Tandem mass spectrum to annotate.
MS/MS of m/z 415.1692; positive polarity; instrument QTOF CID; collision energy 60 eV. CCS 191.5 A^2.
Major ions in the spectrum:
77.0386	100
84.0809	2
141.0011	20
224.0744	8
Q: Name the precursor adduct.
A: [M+H]+
Q: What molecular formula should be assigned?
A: C22H26N2O4S
Q: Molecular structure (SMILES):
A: COc1ccc2c(c1)CCCN2C(=O)C1CCCCN1S(=O)(=O)c1ccccc1
Q: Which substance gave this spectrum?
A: 1-[1-(benzenesulfonyl)piperidine-2-carbonyl]-6-methoxy-1,2,3,4-tetrahydroquinoline
